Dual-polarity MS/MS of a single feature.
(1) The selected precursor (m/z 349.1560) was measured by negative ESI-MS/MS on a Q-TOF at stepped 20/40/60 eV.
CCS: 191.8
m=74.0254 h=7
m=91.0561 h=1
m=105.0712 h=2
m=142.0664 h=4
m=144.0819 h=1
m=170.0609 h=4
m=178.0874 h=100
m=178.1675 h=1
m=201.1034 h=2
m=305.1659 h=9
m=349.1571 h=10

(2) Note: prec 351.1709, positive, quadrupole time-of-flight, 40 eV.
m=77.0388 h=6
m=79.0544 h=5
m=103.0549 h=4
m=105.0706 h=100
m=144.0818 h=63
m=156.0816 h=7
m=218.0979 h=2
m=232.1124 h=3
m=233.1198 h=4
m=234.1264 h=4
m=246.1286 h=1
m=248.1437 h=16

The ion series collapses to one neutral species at 350.1633 from 349.1560 as [M-H]-, 350.1636 from 351.1709 as [M+H]+.
- Formula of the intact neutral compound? C21H22N2O3
- For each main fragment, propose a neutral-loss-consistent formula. from the [M-H]- precursor, 305.1659 C20H21N2O-, 178.0874 C10H12NO2-, 170.0609 C11H8NO-, 142.0664 C10H8N-, 74.0254 C2H4NO2-
- Annotation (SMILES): Cc1ccccc1CN(CC(=O)O)C(=O)Cc1c[nH]c2cccc(C)c12
